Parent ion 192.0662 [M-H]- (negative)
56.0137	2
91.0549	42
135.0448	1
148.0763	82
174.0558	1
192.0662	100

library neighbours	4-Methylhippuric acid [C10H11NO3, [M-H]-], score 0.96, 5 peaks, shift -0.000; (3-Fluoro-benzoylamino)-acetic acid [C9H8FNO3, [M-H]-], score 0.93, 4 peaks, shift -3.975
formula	C10H11NO3
fragments	148.0763 C9H10NO-; 91.0549 C7H7-
rdbe	6
name	2-Methylhippuric acid
smiles	Cc1ccccc1C(=O)NCC(=O)O
instrument	Orbitrap ID-X
collision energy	NCE 20%
